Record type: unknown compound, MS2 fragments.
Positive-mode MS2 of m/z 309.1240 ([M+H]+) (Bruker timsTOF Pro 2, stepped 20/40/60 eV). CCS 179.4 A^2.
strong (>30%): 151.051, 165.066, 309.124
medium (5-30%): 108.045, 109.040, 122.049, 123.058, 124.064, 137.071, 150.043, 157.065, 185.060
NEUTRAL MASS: 308.1161
PRECURSOR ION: C18H17N2O3+
FRAGMENTS: 165.066 C8H9N2O2+, 157.065 C11H9O+, 151.051 C7H7N2O2+, 150.043 C7H6N2O2+, 137.071 C7H9N2O+, 124.064 C6H8N2O+, 109.040 C5H5N2O+, 108.045 C6H6NO+
FORMULA: C18H16N2O3
RDBE: 12
GROUPS: amide; methoxy; benzene ring; pyridine
SMILES: c12ccccc1ccc(OCC(=O)Nc1ccc(OC)nc1)c2
